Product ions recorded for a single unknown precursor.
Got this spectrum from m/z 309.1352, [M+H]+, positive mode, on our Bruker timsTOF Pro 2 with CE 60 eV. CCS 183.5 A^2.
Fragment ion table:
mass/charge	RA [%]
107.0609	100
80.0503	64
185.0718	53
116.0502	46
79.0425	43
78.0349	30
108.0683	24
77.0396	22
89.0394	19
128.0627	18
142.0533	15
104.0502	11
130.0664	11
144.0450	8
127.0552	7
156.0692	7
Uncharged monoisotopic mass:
308.1273
Proposed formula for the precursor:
C17H17N4O2+
Exercise: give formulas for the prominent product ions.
185.0718 C11H9N2O+, 107.0609 C6H7N2+, 80.0503 C5H6N+
What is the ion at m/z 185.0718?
C11H9N2O+
The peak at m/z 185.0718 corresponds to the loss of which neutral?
C6H8N2O
Notable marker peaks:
77.0396 = phenyl
Molecular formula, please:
C17H16N4O2
Equivalents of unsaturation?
12
Notes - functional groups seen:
amide, alcohol, benzene ring, pyridine, pyrazole
Q: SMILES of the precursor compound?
Cc1nn(-c2ccccc2)cc1C(=O)Nc1cnccc1CO
